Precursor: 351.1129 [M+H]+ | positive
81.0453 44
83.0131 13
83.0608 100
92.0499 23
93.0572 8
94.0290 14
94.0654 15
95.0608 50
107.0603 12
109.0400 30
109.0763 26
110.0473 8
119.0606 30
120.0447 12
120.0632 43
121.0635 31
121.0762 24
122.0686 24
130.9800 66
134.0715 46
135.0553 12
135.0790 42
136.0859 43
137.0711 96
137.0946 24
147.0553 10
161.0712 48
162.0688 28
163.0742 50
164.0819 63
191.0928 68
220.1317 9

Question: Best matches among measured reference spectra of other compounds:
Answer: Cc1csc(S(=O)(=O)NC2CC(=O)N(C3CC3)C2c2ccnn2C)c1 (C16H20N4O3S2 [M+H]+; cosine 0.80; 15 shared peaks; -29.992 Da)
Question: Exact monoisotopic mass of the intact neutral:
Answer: 350.1049
Question: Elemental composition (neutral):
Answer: C15H18N4O4S
Question: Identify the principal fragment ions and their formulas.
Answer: 191.0928 C9H11N4O+; 164.0819 C8H10N3O+; 161.0712 C9H9N2O+; 137.0711 C7H9N2O+; 134.0715 C7H8N3+; 130.9800 C4H3O3S+; 95.0608 C5H7N2+; 83.0608 C4H7N2+
Question: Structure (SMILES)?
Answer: Cn1nccc1C1C(NS(=O)(=O)c2ccco2)CC(=O)N1C1CC1
Question: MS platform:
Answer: Bruker timsTOF Pro 2
Question: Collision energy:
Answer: 40 eV
Question: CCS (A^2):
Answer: 179.4
